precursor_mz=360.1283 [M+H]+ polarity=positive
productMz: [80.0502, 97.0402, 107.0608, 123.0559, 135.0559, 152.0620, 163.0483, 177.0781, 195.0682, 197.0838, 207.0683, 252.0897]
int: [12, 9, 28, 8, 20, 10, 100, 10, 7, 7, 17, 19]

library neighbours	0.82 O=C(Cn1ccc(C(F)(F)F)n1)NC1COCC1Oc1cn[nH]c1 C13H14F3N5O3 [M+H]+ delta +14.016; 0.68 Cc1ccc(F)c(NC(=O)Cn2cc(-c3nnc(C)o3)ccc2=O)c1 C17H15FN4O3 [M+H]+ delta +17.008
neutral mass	359.1205
candidate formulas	C10H22ClN5O7 (+0.7 ppm), C14H16F3N5O3 (+1.4 ppm), C12H27ClN3O3PS (+3.1 ppm), C11H20ClF6N3O (+3.1 ppm), C11H17N7O7 (+5.8 ppm); 81 CHNOPSFCl formulas within 10 ppm
formula	C14H16F3N5O3
fragments	163.0483 C6H6F3N2+, 123.0559 C6H7N2O+, 107.0608 C6H7N2+, 97.0402 C4H5N2O+
smiles	Cc1cn(CC(=O)NC2COCC2Oc2cn[nH]c2)nc1C(F)(F)F
instrument	Bruker timsTOF Pro 2
collision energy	40 eV
ccs	173.3
